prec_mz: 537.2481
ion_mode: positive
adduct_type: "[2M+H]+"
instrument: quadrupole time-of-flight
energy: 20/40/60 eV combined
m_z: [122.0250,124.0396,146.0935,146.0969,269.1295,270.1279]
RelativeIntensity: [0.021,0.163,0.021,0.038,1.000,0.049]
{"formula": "C16H16N2O2", "fragments": "269.1295 C16H17N2O2+, 146.0969 C10H12N+, 124.0396 C6H6NO2+", "smiles": "O=C(c1cncc(O)c1)N1CCC(c2ccccc2)C1", "name": "5-(3-phenylpyrrolidine-1-carbonyl)pyridin-3-ol"}
